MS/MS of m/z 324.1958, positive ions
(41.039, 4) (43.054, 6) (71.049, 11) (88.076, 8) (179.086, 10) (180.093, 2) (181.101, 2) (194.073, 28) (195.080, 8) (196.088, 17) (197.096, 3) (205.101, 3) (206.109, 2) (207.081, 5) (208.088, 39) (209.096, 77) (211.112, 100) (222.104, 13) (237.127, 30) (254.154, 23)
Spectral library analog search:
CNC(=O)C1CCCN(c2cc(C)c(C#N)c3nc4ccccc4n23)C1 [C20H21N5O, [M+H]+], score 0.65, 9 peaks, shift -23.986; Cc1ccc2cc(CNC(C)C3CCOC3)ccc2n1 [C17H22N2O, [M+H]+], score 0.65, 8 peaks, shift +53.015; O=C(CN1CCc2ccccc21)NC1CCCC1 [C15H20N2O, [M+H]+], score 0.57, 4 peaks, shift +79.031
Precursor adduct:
[M+H]+
Which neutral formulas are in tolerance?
C21H25NO2 (0.0 ppm), C12H27FN5O2P (-0.4 ppm), C14H25N7S (-2.1 ppm), C16H26ClN5 (+2.6 ppm); 12 CHNOPSFCl formulas within 5 ppm
Formula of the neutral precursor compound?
C21H25NO2
Molecular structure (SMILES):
CC1c2cccc(-c3ccc(OC)cc3)c2CCN1C(=O)CCC
Name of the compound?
1-[5-(4-METHOXYPHENYL)-1-METHYL-1,2,3,4-TETRAHYDROISOQUINOLIN-2-YL]BUTAN-1-ONE
Which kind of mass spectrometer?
Orbitrap ID-X
Collision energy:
45% (normalized)
